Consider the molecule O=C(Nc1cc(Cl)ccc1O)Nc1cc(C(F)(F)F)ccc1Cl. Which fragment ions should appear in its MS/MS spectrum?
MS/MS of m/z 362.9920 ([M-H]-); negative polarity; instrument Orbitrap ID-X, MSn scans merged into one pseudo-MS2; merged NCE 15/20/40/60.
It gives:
50.003 , 0.02 / 76.019 , 0.05 = C5H2N- / 132.009 , 0.35 = C7H2NO2- / 167.986 , 1.00 = C7H3ClNO2-
